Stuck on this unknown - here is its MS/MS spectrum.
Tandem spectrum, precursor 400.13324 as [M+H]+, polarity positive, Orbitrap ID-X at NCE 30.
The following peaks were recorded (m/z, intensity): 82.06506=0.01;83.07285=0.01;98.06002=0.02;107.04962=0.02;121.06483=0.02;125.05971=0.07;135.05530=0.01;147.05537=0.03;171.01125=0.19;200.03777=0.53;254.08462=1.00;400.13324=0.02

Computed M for [M+H]+: 400.13324 - 1.0073 = 399.1260
formula_candidates=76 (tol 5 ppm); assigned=C20H21N3O4S; error=+1.7 ppm; rdbe=12
Formulas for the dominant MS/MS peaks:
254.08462 C12H16NO3S+, loss of C8H6N2O
200.03777 C8H10NO3S+, loss of C12H12N2O
171.01125 C7H7O3S+, loss of C13H15N3O
147.05537 C8H7N2O+, loss of C12H15NO3S
The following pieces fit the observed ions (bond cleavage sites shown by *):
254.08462 *C1CCCN(S(=O)(=O)c2cccc(OC)c2)C1
171.01125 *S(=O)(=O)c1cccc(OC)c1
147.05537 *n1cnc2ccccc2c1=O
This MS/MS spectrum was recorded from COc1cccc(S(=O)(=O)N2CCCC(n3cnc4ccccc4c3=O)C2)c1, which has the formula C20H21N3O4S.
